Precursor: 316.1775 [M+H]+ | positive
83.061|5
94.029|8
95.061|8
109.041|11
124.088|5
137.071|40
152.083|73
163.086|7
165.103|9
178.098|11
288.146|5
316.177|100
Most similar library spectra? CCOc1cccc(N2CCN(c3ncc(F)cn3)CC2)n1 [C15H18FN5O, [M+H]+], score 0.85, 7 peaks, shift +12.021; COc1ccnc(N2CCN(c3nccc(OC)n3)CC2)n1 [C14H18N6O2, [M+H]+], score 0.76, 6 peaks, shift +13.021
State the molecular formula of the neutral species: C16H21N5O2
Write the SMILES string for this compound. CCOc1cccc(N2CCN(c3nccc(OC)n3)CC2)n1
Instrument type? Bruker timsTOF Pro 2
Energy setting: 20/40/60 eV combined
Collision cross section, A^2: 176.2
